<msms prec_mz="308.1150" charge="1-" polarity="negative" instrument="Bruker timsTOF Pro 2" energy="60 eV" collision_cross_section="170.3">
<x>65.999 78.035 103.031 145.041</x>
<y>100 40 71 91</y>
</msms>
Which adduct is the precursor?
[M-H]-
Neutral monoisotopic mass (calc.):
309.1226
What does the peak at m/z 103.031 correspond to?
C6H3N2-
Molecular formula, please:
C16H15N5O2
What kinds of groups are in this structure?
amide; pyridine; pyrrolidine; imidazole
Structural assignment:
O=C(c1cc(-c2cccnc2)on1)N1CCCC1c1ncc[nH]1
